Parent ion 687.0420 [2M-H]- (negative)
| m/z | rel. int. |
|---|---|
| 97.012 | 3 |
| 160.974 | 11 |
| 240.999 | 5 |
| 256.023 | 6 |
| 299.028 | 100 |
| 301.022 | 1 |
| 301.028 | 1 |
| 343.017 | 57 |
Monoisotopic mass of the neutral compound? 344.0249. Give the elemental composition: C11H12N4O5S2. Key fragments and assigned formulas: 160.974 C5H5O2S2-; 97.012 C5H5S-. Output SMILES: Cc1cc(S(=O)(=O)Nc2cnn(CC(N)=O)c2)sc1C(=O)O. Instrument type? Bruker timsTOF Pro 2. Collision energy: stepped 20/40/60 eV. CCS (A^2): 223.7.
